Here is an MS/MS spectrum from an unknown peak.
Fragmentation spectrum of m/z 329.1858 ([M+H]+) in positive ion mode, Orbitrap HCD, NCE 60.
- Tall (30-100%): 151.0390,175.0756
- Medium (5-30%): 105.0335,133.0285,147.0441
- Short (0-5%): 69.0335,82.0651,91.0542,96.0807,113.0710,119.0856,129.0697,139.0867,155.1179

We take [M+H]+, so the intact neutral weighs 329.1858 - 1.0073 = 328.1785 Da.
Considering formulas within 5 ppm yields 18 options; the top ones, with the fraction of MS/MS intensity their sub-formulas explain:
C19H24N2O3 -0.5 ppm, 100%
C14H25ClN6O +2.1 ppm, 51%
C13H25N6O2P +2.6 ppm, 61%
C12H21FN8O2 +4.2 ppm, 61%
The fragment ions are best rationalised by C19H24N2O3 (delta -0.5 ppm, RDBE 9).
Key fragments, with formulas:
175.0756 C11H11O2+, loss of C8H14N2O
147.0441 C9H7O2+, loss of C10H18N2O
133.0285 C8H5O2+, loss of C11H20N2O
105.0335 C7H5O+, loss of C12H20N2O2; benzoyl
91.0542 C7H7+, loss of C12H18N2O3
Parts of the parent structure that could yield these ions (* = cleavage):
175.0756 *C(=O)c1cccc2c1OCC2(C)C
Correct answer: CC1(C)COc2c(C(=O)N3CCC4(CC3)CNC(=O)C4)cccc21 with formula C19H24N2O3
